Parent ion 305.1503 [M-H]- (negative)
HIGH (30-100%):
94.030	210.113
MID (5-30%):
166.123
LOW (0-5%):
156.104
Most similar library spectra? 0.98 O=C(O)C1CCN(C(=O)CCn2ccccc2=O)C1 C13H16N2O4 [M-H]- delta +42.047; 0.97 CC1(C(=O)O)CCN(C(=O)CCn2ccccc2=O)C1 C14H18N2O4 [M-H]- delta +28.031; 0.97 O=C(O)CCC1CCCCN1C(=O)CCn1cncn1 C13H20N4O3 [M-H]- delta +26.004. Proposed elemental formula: C16H22N2O4. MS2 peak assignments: 210.113 C11H16NO3-, 166.123 C10H16NO-, 94.030 C5H4NO-. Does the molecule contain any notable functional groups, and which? carboxylic acid, amide, pyridine, piperidine. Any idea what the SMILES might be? O=C(O)CCC1CCCCN1C(=O)CCn1ccccc1=O. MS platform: Bruker timsTOF Pro 2. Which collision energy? 20 eV. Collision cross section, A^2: 174.4.
